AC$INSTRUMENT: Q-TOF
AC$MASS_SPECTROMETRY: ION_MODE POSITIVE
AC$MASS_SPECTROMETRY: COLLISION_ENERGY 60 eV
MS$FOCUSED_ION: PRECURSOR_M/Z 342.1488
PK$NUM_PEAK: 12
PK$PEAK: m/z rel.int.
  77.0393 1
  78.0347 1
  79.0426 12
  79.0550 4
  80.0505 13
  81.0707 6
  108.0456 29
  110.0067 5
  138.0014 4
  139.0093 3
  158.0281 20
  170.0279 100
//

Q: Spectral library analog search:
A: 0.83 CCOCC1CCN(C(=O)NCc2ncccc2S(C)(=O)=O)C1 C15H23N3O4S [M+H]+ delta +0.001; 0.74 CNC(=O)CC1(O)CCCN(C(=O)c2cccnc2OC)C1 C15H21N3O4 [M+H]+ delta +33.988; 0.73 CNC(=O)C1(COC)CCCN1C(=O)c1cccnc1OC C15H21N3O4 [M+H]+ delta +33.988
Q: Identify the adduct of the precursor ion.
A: [M+H]+
Q: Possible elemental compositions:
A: C15H29ClFNS2 (+0.4 ppm), C15H23N3O4S (+1.7 ppm), C9H24N7O3PS (+4.8 ppm); 52 CHNOPSFCl formulas within 10 ppm
Q: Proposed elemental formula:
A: C15H23N3O4S
Q: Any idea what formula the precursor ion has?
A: C15H24N3O4S+
Q: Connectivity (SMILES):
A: C1CC(CNC(=O)NCc2ncccc2S(C)(=O)=O)(COC)C1
